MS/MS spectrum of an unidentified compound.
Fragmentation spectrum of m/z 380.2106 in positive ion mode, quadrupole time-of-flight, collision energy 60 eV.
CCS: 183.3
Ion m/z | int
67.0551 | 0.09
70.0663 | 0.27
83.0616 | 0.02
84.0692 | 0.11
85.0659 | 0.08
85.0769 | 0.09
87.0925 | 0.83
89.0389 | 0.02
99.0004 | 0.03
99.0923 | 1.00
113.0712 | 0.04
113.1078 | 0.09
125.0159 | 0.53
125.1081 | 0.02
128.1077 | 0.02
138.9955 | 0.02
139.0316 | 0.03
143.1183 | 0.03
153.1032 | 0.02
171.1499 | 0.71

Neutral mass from [M+H]+: 380.2106 - 1.0073 = 379.2033 Da.
Elemental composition C20H30ClN3O2 (+1.8 ppm, RDBE 7), picked from 42 formulas within 10 ppm.
How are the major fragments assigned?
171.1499 C9H19N2O+, loss of C11H12ClNO
125.0159 C7H6Cl+, loss of C13H25N3O2; chlorobenzyl
99.0923 C5H11N2+, loss of C15H20ClNO2
87.0925 C4H11N2+, loss of C16H20ClNO2
70.0663 C4H8N+, loss of C16H23ClN2O2
Which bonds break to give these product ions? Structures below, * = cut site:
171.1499 *N1CCN(C2CCOCC2)CC1
87.0925 *N1CCN(*)CC1
70.0663 *NCC(*)(C)C
Confirmed: CC(C)(CNC(=O)N1CCN(C2CCOCC2)CC1)c1ccc(Cl)cc1 (C20H30ClN3O2).
Remember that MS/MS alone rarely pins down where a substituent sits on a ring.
